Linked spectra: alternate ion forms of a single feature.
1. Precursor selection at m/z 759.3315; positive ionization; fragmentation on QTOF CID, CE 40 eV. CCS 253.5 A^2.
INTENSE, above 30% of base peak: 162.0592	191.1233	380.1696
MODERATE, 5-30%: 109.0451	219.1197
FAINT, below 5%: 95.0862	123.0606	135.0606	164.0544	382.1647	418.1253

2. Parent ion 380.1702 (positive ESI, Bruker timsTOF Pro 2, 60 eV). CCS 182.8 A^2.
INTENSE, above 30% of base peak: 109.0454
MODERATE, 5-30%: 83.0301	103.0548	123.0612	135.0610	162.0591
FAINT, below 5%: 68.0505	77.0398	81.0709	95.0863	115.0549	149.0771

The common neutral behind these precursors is 379.1621 from 759.3315 as [2M+H]+; 379.1629 from 380.1702 as [M+H]+.
Provide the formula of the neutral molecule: C20H26FNO3S. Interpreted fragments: from the [M+H]+ precursor, 162.0591 C6H12NO2S+, 135.0610 C9H8F+, 123.0612 C8H8F+, 109.0454 C7H6F+, 103.0548 C8H7+. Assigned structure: O=C(N1CC2CCS(=O)(=O)C2C1)C1(Cc2cccc(F)c2)CCCCC1.
